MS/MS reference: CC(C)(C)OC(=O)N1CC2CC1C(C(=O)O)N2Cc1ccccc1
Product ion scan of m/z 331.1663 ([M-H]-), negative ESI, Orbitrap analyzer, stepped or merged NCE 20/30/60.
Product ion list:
41.9982 (19) [CNO-]
57.0343 (39) [C3H5O-]
73.0655 (24) [C4H9O-]
164.0718 (6) [C9H10NO2-]
213.1029 (71) [C13H13N2O-]
331.1655 (100) [C18H23N2O4-]
